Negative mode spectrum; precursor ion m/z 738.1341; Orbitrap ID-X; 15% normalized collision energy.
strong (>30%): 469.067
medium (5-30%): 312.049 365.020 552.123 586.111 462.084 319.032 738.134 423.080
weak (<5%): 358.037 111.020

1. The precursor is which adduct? [M+Cl]-
2. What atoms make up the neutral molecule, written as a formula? C25H34N7O13PS
3. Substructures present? alcohol; methoxy; imidazole; pyrimidine
4. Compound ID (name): Inarigivir soproxil
5. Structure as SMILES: COC1C(OP(=O)(OCC2OC(n3cnc4c(N)ncnc43)CC2O)SCOC(=O)OC(C)C)C(CO)OC1n1ccc(=O)[nH]c1=O
